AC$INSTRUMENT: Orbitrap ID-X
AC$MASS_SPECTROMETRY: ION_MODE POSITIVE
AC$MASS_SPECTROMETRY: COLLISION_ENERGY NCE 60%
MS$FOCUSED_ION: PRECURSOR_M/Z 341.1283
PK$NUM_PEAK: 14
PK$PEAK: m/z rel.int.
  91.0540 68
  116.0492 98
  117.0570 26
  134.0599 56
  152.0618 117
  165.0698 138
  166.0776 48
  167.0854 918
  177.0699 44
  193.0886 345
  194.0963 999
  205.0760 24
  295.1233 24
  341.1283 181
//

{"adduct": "[M+H]+", "neutral_mass": "340.1212", "formula": "C22H16N2O2", "smiles": "O=C(O)c1ccc(-c2nc(-c3ccccc3)c(-c3ccccc3)[nH]2)cc1"}
